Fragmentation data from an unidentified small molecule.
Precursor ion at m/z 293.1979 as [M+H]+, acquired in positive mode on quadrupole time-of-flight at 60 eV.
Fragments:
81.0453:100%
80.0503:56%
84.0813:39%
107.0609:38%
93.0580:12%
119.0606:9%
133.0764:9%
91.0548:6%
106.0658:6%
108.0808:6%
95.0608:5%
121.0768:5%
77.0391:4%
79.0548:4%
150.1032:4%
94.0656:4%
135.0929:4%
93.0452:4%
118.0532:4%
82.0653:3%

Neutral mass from [M+H]+: 293.1979 - 1.0073 = 292.1906 Da.
10 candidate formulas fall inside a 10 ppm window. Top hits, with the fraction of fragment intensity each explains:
C8H24N10S 0.0 ppm, 71%
C15H24N4O2 +2.4 ppm, 100%
C8H21FN10O +7.7 ppm, 73%
C15H24N4O2 is favoured by the fragmentation data (+2.4 ppm; RDBE 6).
Major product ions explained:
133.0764 C8H9N2+, loss of C7H16N2O2
119.0606 C7H7N2+, loss of C8H18N2O2
107.0609 C6H7N2+, loss of C9H18N2O2
93.0580 C6H7N+, loss of C9H18N3O2
84.0813 C5H10N+, loss of C10H15N3O2; tetrahydropyridinium (piperidine type)
81.0453 C4H5N2+, loss of C11H20N2O2
80.0503 C5H6N+, loss of C10H19N3O2
Result: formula C15H24N4O2, SMILES COCC(NC(=O)N1CCCCC1c1cn[nH]c1)C1CC1
